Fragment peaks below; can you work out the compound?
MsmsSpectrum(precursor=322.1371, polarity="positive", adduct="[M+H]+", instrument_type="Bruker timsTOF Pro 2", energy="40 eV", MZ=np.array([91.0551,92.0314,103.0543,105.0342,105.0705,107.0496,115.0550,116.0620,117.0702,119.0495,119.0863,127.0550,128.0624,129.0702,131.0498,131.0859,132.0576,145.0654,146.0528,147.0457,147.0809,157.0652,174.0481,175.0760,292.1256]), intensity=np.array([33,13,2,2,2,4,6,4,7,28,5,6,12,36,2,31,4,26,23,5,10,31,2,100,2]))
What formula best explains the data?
C16H17F2N3O2
Compound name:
N-[1-(2,2-difluoroethyl)-1H-pyrazol-4-yl]-3-(oxolan-3-yl)benzamide
Which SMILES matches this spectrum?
O=C(Nc1cnn(CC(F)F)c1)c1cccc(C2CCOC2)c1
